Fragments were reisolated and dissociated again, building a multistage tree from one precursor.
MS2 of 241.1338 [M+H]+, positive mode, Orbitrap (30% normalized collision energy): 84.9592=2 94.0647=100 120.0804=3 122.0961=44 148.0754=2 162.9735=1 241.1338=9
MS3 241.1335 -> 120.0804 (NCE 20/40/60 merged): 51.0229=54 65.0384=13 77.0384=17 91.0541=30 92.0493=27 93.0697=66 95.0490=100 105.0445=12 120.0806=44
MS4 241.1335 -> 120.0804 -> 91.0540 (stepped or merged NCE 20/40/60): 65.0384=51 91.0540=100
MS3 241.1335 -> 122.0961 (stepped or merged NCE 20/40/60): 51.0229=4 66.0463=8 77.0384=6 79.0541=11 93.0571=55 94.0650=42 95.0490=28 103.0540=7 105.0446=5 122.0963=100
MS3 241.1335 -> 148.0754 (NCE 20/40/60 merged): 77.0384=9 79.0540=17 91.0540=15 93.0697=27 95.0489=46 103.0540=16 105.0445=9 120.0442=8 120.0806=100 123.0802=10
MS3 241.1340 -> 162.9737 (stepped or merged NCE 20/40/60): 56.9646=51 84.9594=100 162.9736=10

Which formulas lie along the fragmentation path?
C15H17N2O+ -(C7H7NO)-> C8H10N+ -(CH3N)-> C7H7+
C15H17N2O+ -(C7H5NO)-> C8H12N+
C15H17N2O+ -(C6H7N)-> C9H10NO+
FORMULA: C15H16N2O
CLASS: Benzenoids > Benzene and substituted derivatives > N-phenylureas
NAME: INH14
SMILES: C(C)c1ccc(NC(=O)Nc2ccccc2)cc1
